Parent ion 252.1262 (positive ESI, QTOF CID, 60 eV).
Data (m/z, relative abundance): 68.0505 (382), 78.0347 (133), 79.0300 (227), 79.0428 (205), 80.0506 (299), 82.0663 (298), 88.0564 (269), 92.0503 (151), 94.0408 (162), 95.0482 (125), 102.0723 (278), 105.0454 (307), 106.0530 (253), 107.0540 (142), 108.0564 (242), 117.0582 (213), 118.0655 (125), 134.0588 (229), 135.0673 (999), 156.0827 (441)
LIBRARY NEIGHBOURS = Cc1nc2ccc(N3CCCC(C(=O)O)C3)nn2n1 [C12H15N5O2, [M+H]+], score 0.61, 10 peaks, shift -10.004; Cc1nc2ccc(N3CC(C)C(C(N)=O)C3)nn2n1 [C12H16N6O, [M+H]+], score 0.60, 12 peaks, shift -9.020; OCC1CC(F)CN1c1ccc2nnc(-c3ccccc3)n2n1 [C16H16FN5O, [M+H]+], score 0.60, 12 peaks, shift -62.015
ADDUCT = [M+H]+
FORMULA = C11H14FN5O
FRAGMENTS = 102.0723 C5H9FN+; 82.0663 C5H8N+; 68.0505 C4H6N+
RDBE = 7
GROUPS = alcohol; pyrrolidine
SMILES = C1(CO)CC(F)CN1c1ccc2nnc(C)n2n1
